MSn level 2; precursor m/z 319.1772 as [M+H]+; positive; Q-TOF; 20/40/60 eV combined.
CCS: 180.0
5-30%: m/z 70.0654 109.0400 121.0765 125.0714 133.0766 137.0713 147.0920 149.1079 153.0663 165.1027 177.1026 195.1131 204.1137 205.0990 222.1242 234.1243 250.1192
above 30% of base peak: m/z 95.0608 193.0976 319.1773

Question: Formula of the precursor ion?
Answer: C16H23N4O3+
Question: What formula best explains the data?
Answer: C16H22N4O3
Question: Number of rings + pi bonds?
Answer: 8
Question: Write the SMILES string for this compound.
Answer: Cn1nccc1C1OCCCC1C(=O)N1CC(=O)N(C2CC2)C1
